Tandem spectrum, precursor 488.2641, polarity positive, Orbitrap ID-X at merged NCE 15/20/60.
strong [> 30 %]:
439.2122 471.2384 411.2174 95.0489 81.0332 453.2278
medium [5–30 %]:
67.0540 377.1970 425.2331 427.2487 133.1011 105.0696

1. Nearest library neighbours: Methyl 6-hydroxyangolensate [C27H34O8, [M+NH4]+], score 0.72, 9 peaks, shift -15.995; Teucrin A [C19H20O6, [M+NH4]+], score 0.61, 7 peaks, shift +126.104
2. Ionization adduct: [M+NH4]+
3. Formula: C27H34O7
4. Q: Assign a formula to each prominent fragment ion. 471.2384 C27H35O7+, 439.2122 C26H31O6+, 411.2174 C25H31O5+, 95.0489 C6H7O+, 81.0332 C5H5O+
5. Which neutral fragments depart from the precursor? H3N (ammonia from the adduct) to 471.2384
6. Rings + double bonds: 11
7. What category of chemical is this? Lipids and lipid-like molecules > Prenol lipids > Triterpenoids
8. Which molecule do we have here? Methyl angolensate
9. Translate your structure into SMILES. C=C1C2CCC3(C)C(c4ccoc4)OC(=O)CC13OC1CC(=O)C(C)(C)C(CC(=O)OC)C12C
10. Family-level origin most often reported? Meliaceae
